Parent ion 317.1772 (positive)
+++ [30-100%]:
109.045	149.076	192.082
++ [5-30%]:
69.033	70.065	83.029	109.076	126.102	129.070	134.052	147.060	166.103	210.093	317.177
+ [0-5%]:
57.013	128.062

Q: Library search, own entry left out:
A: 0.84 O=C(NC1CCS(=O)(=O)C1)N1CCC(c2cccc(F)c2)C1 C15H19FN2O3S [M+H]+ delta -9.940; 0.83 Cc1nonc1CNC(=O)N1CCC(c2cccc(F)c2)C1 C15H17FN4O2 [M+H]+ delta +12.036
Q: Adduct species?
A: [M+H]+
Q: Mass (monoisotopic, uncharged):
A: 316.1699
Q: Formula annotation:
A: C17H21FN4O
Q: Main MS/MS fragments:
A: 192.082 C11H11FNO+, 166.103 C10H13FN+, 149.076 C10H10F+, 129.070 C10H9+, 126.102 C6H12N3+, 109.076 C6H9N2+, 109.045 C7H6F+, 69.033 C4H5O+
Q: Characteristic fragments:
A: 109.045 = fluorobenzyl; 70.065 = pyrrolinium (proline/pyrrolidine immonium)
Q: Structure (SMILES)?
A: Cn1cc(CCNC(=O)N2CCCC2c2ccc(F)cc2)cn1
Q: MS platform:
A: Orbitrap ID-X, MSn scans merged into one pseudo-MS2
Q: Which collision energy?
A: merged NCE 20/30/40/60
